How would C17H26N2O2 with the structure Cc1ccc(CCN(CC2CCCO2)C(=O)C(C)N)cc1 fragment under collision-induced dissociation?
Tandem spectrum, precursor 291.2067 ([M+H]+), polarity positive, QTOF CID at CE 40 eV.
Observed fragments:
Mass	RelativeIntensity
91.0552	90
117.0704	95
119.0858	1000
220.1698	61
